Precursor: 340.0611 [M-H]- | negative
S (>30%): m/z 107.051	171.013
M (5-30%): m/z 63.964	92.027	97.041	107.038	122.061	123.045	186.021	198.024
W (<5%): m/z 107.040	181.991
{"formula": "C13H15N3O6S", "groups": "carboxylic acid, methoxy, sulfonamide, benzene ring", "smiles": "COc1cc(S(=O)(=O)NCCc2nc(C)no2)ccc1C(=O)O", "name": "2-methoxy-4-{[2-(3-methyl-1,2,4-oxadiazol-5-yl)ethyl]sulfamoyl}benzoic acid", "instrument": "Bruker timsTOF Pro 2", "collision_energy": "40 eV", "ccs": "176.8"}
